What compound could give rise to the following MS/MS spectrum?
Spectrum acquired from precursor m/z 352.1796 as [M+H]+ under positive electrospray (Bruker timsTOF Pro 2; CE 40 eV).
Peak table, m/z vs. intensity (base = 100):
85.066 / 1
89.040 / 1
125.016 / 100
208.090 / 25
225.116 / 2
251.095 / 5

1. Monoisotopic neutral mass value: 351.1714
2. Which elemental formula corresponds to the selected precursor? C18H27ClN3O2+
3. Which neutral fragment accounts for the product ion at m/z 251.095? C5H11NO
4. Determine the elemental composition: C18H26ClN3O2
5. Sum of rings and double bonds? 7
6. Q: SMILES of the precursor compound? O=C(NC1CCN(Cc2ccc(Cl)cc2)CC1)NC1CCCOC1
